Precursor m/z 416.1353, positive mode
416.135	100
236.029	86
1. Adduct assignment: [M+H]+
2. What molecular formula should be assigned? C20H19F2N5OS
3. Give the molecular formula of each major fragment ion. 236.029 C10H7FN3OS+
4. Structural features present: amide; aniline nitrogen; benzene ring; pyridine; piperazine; thiazole; aryl fluoride
5. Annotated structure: Cc1nc(Nc2ccc(F)cn2)sc1C(=O)N1CCN(c2ccc(F)cc2)CC1
6. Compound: 5-FLUORO-N-{5-[4-(4-FLUOROPHENYL)PIPERAZINE-1-CARBONYL]-4-METHYL-1,3-THIAZOL-2-YL}PYRIDIN-2-AMINE
7. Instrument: Orbitrap ID-X
8. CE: NCE 20
